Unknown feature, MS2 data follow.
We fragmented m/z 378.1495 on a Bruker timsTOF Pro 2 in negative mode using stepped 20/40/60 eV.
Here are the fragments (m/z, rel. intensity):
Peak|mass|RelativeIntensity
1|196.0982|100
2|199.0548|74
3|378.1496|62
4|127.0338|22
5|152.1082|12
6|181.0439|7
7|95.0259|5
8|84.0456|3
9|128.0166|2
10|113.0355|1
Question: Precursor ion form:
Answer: [M-H]-
Question: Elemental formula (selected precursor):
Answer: C18H24N3O4S-
Question: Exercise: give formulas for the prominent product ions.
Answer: 199.0548 C8H11N2O2S-; 196.0982 C10H14NO3-; 181.0439 C8H9N2OS-; 152.1082 C9H14NO-; 127.0338 C5H7N2S-
Question: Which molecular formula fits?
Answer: C18H25N3O4S
Question: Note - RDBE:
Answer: 8
Question: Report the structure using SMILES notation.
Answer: Cc1nc(NC(=O)C(C)OC(=O)C2CCN(C(=O)C3CC3)CC2)sc1C
